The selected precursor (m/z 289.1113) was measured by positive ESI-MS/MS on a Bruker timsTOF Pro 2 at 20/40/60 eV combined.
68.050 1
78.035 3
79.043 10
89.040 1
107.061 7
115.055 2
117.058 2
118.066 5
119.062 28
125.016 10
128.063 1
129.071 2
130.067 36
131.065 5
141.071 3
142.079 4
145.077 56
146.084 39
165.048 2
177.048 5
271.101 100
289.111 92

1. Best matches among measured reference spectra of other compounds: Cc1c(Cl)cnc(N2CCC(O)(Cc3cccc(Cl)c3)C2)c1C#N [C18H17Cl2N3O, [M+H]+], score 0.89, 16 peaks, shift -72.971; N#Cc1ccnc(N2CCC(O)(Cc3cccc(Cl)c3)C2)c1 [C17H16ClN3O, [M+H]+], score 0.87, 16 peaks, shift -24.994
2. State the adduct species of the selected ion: [M+H]+
3. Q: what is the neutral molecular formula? C16H17ClN2O
4. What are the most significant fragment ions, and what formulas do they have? 271.101 C16H16ClN2+, 146.084 C9H10N2+, 130.067 C9H8N+, 125.016 C7H6Cl+, 79.043 C5H5N+
5. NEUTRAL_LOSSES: H2O (water) to 271.101
6. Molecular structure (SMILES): OC1(Cc2cccc(Cl)c2)CCN(c2ccccn2)C1
7. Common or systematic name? 3-[(3-chlorophenyl)methyl]-1-(pyridin-2-yl)pyrrolidin-3-ol
